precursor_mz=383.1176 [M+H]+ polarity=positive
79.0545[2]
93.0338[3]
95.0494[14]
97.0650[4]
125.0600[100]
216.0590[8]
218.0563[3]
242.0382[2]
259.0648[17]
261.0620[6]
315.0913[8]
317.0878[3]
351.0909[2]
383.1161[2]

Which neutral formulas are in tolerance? C18H20ClFN2O4 (+2.0 ppm), C16H25ClF2N2S2 (-3.3 ppm), C14H16F2N8OS (-8.5 ppm); 152 CHNOPSFCl formulas within 10 ppm. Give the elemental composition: C18H20ClFN2O4. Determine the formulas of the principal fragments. 315.0913 C14H17ClFN2O3+, 259.0648 C11H13ClFN2O2+, 216.0590 C10H12ClFNO+, 125.0600 C7H9O2+, 97.0650 C6H9O+, 95.0494 C6H7O+. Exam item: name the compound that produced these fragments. 2-(3-chloro-4-fluorophenyl)-N-[1-(furan-2-yl)-2-methoxyethyl]morpholine-4-carboxamide. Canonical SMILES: COCC(NC(=O)N1CCOC(c2ccc(F)c(Cl)c2)C1)c1ccco1. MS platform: Bruker timsTOF Pro 2. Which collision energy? 20 eV. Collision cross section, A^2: 189.4.
